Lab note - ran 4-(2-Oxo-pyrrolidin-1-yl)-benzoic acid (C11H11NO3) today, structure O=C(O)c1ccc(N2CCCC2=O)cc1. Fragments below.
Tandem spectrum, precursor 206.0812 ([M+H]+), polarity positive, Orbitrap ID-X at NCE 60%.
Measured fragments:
mz,intensity
41.0384,59
69.0331,93
79.0539,15
91.0539,16
94.0648,19
95.0488,33
104.0492,25
106.0648,100
115.0540,19
117.0570,22
118.0647,18
160.0753,29
